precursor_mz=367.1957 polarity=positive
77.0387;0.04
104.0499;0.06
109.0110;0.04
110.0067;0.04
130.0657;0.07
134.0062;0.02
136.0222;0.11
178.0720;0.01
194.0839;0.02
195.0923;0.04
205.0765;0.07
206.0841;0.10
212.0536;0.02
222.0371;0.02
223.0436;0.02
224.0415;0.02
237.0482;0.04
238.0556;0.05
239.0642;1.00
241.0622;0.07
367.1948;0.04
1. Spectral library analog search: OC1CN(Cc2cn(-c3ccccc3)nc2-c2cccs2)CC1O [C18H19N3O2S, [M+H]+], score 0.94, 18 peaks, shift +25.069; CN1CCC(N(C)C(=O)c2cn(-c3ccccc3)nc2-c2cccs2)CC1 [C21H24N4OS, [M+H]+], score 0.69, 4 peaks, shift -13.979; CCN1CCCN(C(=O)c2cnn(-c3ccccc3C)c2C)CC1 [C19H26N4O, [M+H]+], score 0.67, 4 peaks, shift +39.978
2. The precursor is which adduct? [M+H]+
3. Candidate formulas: C10H23FN10O4 (-1.0 ppm), C21H26N4S (+1.7 ppm), C15H28F2N4O2S (-4.6 ppm), C18H24F2N4O2 (+4.6 ppm); 53 CHNOPSFCl formulas within 10 ppm
4. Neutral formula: C21H26N4S
5. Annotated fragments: 239.0642 C14H11N2S+; 238.0556 C14H10N2S+; 206.0841 C14H10N2+
6. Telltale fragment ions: 77.0387 = phenyl
7. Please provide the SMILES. CCN1CCC(NCc2cn(-c3ccccc3)nc2-c2cccs2)CC1
8. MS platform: Bruker timsTOF Pro 2
9. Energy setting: stepped 20/40/60 eV
10. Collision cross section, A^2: 188.0
